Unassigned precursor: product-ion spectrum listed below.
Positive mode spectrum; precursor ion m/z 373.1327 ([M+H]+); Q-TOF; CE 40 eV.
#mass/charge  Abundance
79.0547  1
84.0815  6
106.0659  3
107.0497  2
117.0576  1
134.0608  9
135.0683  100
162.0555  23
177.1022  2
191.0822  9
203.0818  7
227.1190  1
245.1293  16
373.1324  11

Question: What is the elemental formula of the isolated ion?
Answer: C20H22ClN2O3+
Question: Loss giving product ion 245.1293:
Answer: C6H5ClO
Question: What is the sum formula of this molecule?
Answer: C20H21ClN2O3
Question: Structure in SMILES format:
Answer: O=C(c1cc(C2CC2)[nH]c(=O)c1)N1CCC(Oc2ccccc2Cl)CC1
